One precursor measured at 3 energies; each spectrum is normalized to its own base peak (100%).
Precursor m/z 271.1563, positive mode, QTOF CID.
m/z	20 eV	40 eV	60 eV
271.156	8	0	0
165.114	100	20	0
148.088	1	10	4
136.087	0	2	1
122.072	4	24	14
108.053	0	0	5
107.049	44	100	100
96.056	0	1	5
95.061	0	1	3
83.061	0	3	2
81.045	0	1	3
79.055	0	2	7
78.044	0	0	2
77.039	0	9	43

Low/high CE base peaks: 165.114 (C8H13N4+) / 107.049 (C7H7O+).
Precursor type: [M+H]+
Major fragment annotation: 165.114 C8H13N4+; 148.088 C8H10N3+; 122.072 C6H8N3+; 107.049 C7H7O+; 77.039 C6H5+
Based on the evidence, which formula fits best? C15H18N4O
Connectivity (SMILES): Oc1ccc(CN2CCN(c3cccnn3)CC2)cc1
